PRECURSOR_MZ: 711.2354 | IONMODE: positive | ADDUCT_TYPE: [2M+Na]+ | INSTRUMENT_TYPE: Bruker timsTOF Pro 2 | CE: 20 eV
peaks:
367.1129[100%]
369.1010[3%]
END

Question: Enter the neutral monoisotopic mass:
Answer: 344.1228
Question: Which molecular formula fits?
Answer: C15H24N2O3S2
